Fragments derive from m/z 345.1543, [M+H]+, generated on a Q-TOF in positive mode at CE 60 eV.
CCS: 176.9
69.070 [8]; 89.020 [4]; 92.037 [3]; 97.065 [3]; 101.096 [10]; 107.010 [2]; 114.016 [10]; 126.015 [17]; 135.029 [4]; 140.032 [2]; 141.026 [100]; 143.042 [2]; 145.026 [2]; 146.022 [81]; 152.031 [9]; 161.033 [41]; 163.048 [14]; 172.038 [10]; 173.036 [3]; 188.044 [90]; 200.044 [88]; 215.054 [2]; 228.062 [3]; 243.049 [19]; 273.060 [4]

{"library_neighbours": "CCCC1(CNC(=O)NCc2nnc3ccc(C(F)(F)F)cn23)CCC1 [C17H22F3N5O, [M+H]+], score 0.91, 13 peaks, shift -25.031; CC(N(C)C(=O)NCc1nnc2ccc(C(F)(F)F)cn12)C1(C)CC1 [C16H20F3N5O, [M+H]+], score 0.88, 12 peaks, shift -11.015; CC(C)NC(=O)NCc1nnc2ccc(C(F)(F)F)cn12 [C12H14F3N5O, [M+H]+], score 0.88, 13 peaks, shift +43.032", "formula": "C15H19F3N4O2", "fragments": "243.049 C9H6F3N4O+, 200.044 C8H5F3N3+, 188.044 C7H5F3N3+", "name": "2-methoxy-3-methyl-N-{[6-(trifluoromethyl)-[1,2,4]triazolo[4,3-a]pyridin-3-yl]methyl}pentanamide", "smiles": "CCC(C)C(OC)C(=O)NCc1nnc2ccc(C(F)(F)F)cn12"}
